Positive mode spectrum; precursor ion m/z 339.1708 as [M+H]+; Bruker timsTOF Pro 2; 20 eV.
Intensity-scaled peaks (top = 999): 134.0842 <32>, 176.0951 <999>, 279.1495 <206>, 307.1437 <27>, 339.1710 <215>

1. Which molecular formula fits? C20H22N2O3
2. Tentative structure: COC(=O)C(Cc1ccccc1)Nc1ccc2c(c1)CCN2C(C)=O
3. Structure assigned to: methyl 2-[(1-acetyl-2,3-dihydro-1H-indol-5-yl)amino]-3-phenylpropanoate
